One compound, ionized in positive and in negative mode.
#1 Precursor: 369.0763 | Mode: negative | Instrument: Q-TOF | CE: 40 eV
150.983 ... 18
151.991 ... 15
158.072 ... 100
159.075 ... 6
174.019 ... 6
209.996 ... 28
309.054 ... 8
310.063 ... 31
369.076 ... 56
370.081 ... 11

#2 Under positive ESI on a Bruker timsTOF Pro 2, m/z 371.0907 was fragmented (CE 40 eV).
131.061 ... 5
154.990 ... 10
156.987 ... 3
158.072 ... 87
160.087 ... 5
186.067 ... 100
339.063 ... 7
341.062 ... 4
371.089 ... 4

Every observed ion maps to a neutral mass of 370.0836 from 369.0763 as [M-H]-; 370.0834 from 371.0907 as [M+H]+.
Predicted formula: C18H15ClN4O3. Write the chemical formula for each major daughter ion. from the [M+H]+ precursor, 339.063 C17H12ClN4O2+, 160.087 C9H10N3+, 158.072 C9H8N3+, 154.990 C7H4ClO2+. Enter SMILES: COC(=O)c1ccc(NC(=O)c2cncc(-c3cnn(C)c3)c2)cc1Cl.
